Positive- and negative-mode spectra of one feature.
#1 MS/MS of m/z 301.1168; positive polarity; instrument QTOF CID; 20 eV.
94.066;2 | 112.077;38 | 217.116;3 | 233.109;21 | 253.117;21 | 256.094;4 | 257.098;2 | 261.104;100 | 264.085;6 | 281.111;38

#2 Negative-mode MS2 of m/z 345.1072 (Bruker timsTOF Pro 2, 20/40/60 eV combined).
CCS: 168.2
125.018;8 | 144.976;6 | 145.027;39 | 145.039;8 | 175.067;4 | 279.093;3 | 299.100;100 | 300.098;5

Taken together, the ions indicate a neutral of 300.1095 from 301.1168 as [M+H]+, 300.1090 from 345.1072 as [M+HCOO]-.
Formula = C14H15F3N2O2
Fragments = from the [M+H]+ precursor, 281.111 C14H15F2N2O2+; 264.085 C14H12F2NO2+; 261.104 C14H14FN2O2+; 233.109 C13H14FN2O+; 112.077 C6H10NO+
Smiles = NC(=O)C1CCCN(C(=O)C(F)(F)c2ccc(F)cc2)C1
